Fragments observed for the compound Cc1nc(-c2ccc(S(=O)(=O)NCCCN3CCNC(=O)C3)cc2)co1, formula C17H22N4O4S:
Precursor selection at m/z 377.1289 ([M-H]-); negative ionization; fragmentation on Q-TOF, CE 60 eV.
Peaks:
#mz	rel. int. [%]
158.0620	100
104.0508	32
222.0238	32
130.0543	19
174.0562	15
143.0609	9
173.0716	8
131.0363	8
105.0342	8
237.0345	8
156.1131	6
63.9654	5
77.0398	4
79.9805	3
132.0436	3
119.0490	2
117.0443	2
99.0550	2
Ion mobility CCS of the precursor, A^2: 197.1
